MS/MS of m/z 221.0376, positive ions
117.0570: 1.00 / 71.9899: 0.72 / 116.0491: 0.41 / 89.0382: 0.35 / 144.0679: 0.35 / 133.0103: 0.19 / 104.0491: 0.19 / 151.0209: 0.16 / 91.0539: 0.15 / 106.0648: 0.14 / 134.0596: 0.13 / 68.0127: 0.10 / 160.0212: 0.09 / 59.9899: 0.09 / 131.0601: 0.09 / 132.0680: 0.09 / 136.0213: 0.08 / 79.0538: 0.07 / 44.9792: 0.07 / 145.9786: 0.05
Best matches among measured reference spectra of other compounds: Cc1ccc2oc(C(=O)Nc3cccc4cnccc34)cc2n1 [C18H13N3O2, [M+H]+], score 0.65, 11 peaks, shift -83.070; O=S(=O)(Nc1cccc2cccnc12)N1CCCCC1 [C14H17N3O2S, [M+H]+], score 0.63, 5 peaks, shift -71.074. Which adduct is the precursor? [M+H]+. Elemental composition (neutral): C10H8N2O2S. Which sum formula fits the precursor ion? C10H9N2O2S+. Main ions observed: 160.0212 C9H6NS+; 79.0538 C6H7+. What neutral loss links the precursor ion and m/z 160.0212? CH3NO2. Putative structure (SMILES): Nc1c(-c2ccccc2)nsc1C(=O)O. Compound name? 4-amino-3-phenyl-1,2-thiazole-5-carboxylic acid. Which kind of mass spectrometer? Orbitrap ID-X. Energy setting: 60% (normalized).
